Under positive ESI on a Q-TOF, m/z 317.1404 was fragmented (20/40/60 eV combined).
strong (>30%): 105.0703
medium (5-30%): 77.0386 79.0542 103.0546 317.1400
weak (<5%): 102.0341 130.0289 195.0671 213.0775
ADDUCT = [M+H]+
NEUTRAL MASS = 316.1324
PRECURSOR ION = C19H17N4O+
FRAGMENTS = 105.0703 C8H9+; 79.0542 C6H7+; 77.0386 C6H5+
DIAGNOSTIC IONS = 77.0386 = phenyl
FORMULA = C19H16N4O
RDBE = 14
GROUPS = amide, nitrile, benzene ring, pyrazole
SMILES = c1cccc(CCn2nccc2NC(=O)c2cccc(C#N)c2)c1
